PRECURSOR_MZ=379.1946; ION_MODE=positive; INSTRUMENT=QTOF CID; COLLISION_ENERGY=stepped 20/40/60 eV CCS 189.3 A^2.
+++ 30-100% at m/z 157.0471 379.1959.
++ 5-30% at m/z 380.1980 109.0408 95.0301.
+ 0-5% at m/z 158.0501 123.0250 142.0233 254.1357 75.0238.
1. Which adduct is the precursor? [M+H]+
2. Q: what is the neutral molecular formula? C19H24F2N4O2
3. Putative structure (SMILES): COc1c(F)cc(CN2CCC(CNC(=O)c3cnn(C)c3)CC2)cc1F
